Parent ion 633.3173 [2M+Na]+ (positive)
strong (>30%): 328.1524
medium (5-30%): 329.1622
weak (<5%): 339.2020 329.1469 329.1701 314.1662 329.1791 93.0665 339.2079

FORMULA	C17H23NO4
INSTRUMENT	Bruker timsTOF Pro 2
COLLISION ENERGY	60 eV
CCS	254.4
